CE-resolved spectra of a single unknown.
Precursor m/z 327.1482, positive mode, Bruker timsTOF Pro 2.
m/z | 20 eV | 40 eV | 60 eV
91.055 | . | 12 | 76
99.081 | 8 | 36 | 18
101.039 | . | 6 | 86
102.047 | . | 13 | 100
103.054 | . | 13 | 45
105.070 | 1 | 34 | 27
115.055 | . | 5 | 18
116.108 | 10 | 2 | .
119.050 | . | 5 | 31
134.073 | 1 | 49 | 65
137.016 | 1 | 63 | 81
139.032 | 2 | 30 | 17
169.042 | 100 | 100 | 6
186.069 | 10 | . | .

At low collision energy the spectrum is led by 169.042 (C9H10ClO+); at high energy, 102.047 (C8H6+) takes over.
- PRECURSOR_TYPE: [M+H]+
- Assign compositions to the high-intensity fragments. 186.069 C9H13ClNO+; 169.042 C9H10ClO+; 139.032 C8H8Cl+; 137.016 C8H6Cl+; 119.050 C8H7O+; 115.055 C9H7+; 105.070 C8H9+; 103.054 C8H7+
- Top-ranked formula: C16H23ClN2O3
- Structure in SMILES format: COCC(NC(=O)NCC1CCOCC1)c1ccc(Cl)cc1
